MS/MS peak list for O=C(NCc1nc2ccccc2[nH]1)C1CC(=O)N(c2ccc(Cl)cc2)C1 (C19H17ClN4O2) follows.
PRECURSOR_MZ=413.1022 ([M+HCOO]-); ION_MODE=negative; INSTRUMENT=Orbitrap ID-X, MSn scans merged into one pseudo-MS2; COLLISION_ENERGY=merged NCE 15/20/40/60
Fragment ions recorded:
peak(41.9984, 0.12)(CNO-)  peak(98.0248, 1.00)(C4H4NO2-)  peak(110.0248, 0.91)(C5H4NO2-)  peak(126.0117, 0.11)(C6H5ClN-)  peak(146.0726, 0.04)(C8H8N3-)  peak(228.0776, 0.68)(C12H10N3O2-)  peak(240.0775, 0.66)(C13H10N3O2-)  peak(367.0964, 0.61)(C19H16ClN4O2-)
